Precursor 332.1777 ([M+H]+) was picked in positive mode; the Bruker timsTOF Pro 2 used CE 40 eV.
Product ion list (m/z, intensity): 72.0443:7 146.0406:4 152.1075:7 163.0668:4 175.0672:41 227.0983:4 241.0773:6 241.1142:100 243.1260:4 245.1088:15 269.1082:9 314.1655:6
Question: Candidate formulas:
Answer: C18H22FN3O2 (+2.5 ppm), C8H20F3N9O2 (+3.7 ppm), C10H21N9O4 (-3.7 ppm), C15H26FN3O2S (-7.7 ppm); 38 CHNOPSFCl formulas within 10 ppm
Question: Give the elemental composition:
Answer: C18H22FN3O2
Question: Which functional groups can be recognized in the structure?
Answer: amide, alcohol, benzene ring, pyridine, piperidine, aryl fluoride
Question: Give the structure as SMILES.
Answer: CN(C)C(=O)CC1(O)CCCN(c2nccc3ccc(F)cc23)C1
